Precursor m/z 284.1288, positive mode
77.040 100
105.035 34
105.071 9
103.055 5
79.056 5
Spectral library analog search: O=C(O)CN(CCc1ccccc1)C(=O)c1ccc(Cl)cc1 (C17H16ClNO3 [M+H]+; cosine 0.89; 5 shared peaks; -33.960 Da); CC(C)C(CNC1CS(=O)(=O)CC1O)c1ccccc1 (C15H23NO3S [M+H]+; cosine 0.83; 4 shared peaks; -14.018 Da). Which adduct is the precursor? [M+H]+. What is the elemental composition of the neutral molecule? C17H17NO3. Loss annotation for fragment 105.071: C9H9NO3. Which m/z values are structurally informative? 105.035 = benzoyl; 77.040 = phenyl. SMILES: O=C(O)CN(CCc1ccccc1)C(=O)c1ccccc1. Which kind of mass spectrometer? Bruker timsTOF Pro 2. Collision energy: 60 eV. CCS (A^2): 162.1.
